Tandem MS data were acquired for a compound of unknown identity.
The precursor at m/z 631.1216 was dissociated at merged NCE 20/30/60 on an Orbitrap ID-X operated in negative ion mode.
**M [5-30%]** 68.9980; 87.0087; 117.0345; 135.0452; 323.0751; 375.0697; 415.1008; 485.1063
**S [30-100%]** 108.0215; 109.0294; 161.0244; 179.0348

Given [M+Cl]-, one obtains M = 631.1216 - 34.9694 = 596.1522 Da.
Mass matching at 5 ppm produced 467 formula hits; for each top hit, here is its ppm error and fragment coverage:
C25H29ClN4O11 +0.1 ppm, 100%
C36H30Cl2O4 +0.1 ppm, 100%
C30H28O13 -1.3 ppm, 100%
Parsimony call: C30H28O13 (-1.3 ppm, RDBE 17) beats C36H30Cl2O4, which covers the fragments equally but needs more heteroatom kinds.
Product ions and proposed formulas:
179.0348 C9H7O4-, loss of C21H21ClO9
161.0244 C9H5O3-, loss of C21H23ClO10
135.0452 C8H7O2-, loss of C22H21ClO11
117.0345 C8H5O-, loss of C22H23ClO12
109.0294 C6H5O2-, loss of C24H23ClO11
108.0215 C6H4O2-, loss of C24H24ClO11
87.0087 C3H3O3-, loss of C27H25ClO10
68.9980 C3HO2-, loss of C27H27ClO11
The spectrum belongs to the C30H28O13 compound C(=CC1(O)C=CC(=O)C=C1)C(=O)OC1C(O)C(COC(=O)C=CC2(O)C=CC(=O)C=C2)OC(Oc2ccc(O)cc2)C1O.
Positional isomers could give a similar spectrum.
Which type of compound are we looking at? Saccharolipids
